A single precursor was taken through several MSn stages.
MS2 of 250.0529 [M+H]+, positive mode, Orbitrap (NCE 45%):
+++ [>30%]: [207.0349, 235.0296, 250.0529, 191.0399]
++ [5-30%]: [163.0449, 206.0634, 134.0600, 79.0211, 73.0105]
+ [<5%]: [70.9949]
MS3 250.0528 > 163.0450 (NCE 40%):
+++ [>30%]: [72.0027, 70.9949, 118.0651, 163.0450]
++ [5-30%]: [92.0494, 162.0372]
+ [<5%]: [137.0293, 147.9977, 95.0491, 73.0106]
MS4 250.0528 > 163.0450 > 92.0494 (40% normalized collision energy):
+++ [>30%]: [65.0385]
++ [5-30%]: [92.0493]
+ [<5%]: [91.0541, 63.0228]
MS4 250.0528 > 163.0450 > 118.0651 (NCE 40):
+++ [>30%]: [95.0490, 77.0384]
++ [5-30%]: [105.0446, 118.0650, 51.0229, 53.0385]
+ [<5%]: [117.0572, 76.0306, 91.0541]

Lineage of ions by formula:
C12H12NO3S+ -(C3H3O3)-> C9H9NS+ -(CHS)-> C8H8N+
Best-fit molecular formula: C12H11NO3S. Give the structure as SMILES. COc1ccc(-c2nc(C)c(C(=O)O)s2)cc1.
